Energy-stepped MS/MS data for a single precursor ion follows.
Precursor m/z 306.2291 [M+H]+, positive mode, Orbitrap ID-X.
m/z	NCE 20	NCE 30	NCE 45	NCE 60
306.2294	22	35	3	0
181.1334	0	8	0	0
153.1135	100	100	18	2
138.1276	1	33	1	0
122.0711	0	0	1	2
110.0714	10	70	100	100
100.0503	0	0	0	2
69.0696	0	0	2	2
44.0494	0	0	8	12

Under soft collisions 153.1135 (C7H13N4+) leads; under hard collisions 110.0714 (C5H8N3+) leads.
1. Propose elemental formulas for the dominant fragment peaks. 153.1135 C7H13N4+, 138.1276 C9H16N+, 110.0714 C5H8N3+, 44.0494 C2H6N+
2. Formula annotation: C16H27N5O
3. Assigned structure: n1nc(CN(C)C(=O)NC2CCCCCCC2)n2c1CCC2
